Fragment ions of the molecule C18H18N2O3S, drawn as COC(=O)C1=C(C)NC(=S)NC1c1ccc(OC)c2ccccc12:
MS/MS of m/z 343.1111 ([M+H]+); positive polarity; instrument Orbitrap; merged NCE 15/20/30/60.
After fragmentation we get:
ions:
  267.1014: 100
  235.0753: 47
  185.0378: 33
  220.0517: 21
  237.0544: 15
  207.0802: 13
  252.1021: 10
  252.0776: 10
  343.1102: 9
  192.0566: 8
  196.0515: 7
  203.0523: 6
  284.1280: 6
  211.0753: 5
  153.0114: 5
  193.0645: 5
  224.1070: 4
  208.0882: 4
  168.0567: 3
  201.0909: 3
